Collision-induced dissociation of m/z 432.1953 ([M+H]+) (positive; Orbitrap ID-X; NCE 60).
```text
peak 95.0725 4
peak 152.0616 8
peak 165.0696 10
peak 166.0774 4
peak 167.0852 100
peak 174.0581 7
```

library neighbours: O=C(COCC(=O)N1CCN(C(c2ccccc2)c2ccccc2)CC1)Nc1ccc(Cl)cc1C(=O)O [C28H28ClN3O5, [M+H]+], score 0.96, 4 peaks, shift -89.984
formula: C22H29N3O4S
precursor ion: C22H30N3O4S+
fragments: 174.0581 C7H12NO2S+; 167.0852 C13H11+; 166.0774 C13H10+; 165.0696 C13H9+; 95.0725 C6H9N+
groups: methoxy; sulfonamide; urea; benzene ring; piperidine
smiles: c1ccccc1C(NC(=O)NCC1(OC)CCN(S(C)(=O)=O)CC1)c1ccccc1
